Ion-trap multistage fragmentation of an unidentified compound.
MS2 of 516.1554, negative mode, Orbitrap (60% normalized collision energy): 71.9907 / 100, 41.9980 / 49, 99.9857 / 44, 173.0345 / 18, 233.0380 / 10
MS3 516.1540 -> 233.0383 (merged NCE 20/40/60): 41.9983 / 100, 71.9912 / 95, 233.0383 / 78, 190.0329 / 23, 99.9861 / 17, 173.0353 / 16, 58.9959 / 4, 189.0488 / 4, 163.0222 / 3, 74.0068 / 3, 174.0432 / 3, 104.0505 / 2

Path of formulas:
C23H26N5O7S- -(C12H17N3O5)-> C11H9N2O2S-
adduct	[M-H]-
formula	C23H27N5O7S
class	Organic acids and derivatives > Carboxylic acids and derivatives > Amino acids, peptides, and analogues
smiles	CCN1CCN(C(=O)NC(C(=O)NC2C(=O)N3C2SC(C)(C)C3C(=O)O)c2ccccc2)C(=O)C1=O
name	piperacillin
